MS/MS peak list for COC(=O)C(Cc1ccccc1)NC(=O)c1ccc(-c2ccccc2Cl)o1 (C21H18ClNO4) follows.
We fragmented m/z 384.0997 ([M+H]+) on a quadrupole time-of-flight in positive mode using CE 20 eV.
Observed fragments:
strong (>30%): 205.0057 [C11H6ClO2+] 324.0787 [C19H15ClNO2+]
medium (5-30%): 352.0724 [C20H15ClNO3+] 384.0993 [C21H19ClNO4+]
CCS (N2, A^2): 183.3
